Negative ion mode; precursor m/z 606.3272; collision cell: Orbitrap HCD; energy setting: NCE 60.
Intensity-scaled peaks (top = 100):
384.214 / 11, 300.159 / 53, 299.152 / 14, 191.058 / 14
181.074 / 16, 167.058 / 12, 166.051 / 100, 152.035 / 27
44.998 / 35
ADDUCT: [M+HCOO]-
FORMULA: C31H47NO8
FRAGMENTS: 300.159 C18H22NO3-; 299.152 C18H21NO3-; 191.058 C10H9NO3-; 181.074 C9H11NO3-; 167.058 C8H9NO3-; 166.051 C8H8NO3-; 44.998 CHO2-
SMILES: CC=C(C)C(O)C(C)C=C(C)C=CCC(C)=CCc1nc(OC)c(OC)c(OC2OC(C)C(O)C(O)C2O)c1C
NAME: 3'-Deoxytalopiericidin A1
